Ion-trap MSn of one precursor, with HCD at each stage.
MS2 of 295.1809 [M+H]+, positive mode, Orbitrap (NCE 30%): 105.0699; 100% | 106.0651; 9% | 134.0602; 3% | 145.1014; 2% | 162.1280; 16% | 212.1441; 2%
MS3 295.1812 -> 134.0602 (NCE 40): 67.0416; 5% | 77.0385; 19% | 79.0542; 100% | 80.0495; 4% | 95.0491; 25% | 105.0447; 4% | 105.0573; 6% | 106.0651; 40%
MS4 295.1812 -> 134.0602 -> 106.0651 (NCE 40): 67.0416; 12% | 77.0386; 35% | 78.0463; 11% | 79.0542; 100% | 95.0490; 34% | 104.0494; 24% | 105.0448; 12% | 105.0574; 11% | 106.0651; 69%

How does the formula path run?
C19H23N2O+ -(C11H15N)-> C8H8NO+ -(CO)-> C7H8N+
- Elemental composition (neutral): C19H22N2O
- Give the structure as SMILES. Cc1ccccc1CN(C(=O)c1[nH]ccc1C1CC1)C1CC1
